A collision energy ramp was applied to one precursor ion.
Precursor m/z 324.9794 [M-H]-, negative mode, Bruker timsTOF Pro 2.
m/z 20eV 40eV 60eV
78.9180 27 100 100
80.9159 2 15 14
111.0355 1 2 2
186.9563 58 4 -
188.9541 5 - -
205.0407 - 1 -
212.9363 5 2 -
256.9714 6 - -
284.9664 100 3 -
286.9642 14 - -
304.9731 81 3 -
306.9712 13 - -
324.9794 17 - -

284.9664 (C13H6BrN2O-) is most intense at low collision energy but is overtaken by 78.9180 (Br-) at high collision energy.
FRAGMENTS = 304.9731 C13H7BrFN2O-; 284.9664 C13H6BrN2O-; 186.9563 C7H5BrF-; 78.9180 Br-
FORMULA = C13H9BrF2N2O
SMILES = O=C(Cc1cc(Br)ccc1F)Nc1ccncc1F
NAME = 2-(5-bromo-2-fluorophenyl)-N-(3-fluoropyridin-4-yl)acetamide
